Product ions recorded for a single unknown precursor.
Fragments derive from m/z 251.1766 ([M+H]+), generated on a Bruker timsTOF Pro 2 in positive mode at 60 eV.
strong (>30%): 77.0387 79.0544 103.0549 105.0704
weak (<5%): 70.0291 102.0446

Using [M+H]+, the arithmetic 251.1766 - 1.0073 gives 250.1693 Da for M.
How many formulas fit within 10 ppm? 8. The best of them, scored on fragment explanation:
C11H23FN2O3 +0.2 ppm, 14%
C7H22N8S +2.0 ppm, 1%
C14H22N2O2 +4.8 ppm, 100%
C9H20F2N6 -9.7 ppm, 1%
C14H22N2O2 accounts for the largest share of fragment intensity and is selected (+4.8 ppm, RDBE 5).
Consistent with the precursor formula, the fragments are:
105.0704 C8H9+, loss of C6H14N2O2
103.0549 C8H7+, loss of C6H16N2O2
79.0544 C6H7+, loss of C8H16N2O2
77.0387 C6H5+, loss of C8H18N2O2; phenyl
Possible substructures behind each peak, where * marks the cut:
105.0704 *Cc1cccc(C)c1
103.0549 *Cc1cccc(C)c1
79.0544 *c1cccc(*)c1
77.0387 *c1cccc(*)c1
The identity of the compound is COCCN(Cc1cccc(C)c1)C(C)C(N)=O, formula C14H22N2O2.
Remember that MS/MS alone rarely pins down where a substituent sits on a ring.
